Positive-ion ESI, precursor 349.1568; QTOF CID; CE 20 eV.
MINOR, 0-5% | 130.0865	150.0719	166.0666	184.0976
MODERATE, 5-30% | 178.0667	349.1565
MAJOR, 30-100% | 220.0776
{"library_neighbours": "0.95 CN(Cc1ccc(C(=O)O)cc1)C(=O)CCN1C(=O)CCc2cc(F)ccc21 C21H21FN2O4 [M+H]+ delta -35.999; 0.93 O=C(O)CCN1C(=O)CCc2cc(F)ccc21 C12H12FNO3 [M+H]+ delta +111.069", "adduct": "[M+H]+", "formula": "C18H21FN2O4", "fragments": "220.0776 C12H11FNO2+, 178.0667 C10H9FNO+", "smiles": "O=C(O)C1CCCN(C(=O)CCN2C(=O)CCc3cc(F)ccc32)C1"}
